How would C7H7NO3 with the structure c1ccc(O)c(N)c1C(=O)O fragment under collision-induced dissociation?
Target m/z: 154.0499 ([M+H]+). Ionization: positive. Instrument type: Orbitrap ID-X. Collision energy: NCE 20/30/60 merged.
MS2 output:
53.0385=142
54.0338=52
80.0493=737 (C5H6N+)
108.0443=164 (C6H6NO+)
126.0549=31 (C6H8NO2+)
136.0393=999 (C7H6NO2+)
